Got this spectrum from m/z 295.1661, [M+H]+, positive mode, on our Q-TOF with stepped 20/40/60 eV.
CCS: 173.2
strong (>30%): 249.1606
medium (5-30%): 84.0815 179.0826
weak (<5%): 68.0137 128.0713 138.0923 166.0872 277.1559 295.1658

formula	C15H22N2O4
smiles	CCC(CC)c1cc(C(=O)N2CCCCC2C(=O)O)on1
name	(2R)-1-[3-(pentan-3-yl)-1,2-oxazole-5-carbonyl]piperidine-2-carboxylic acid
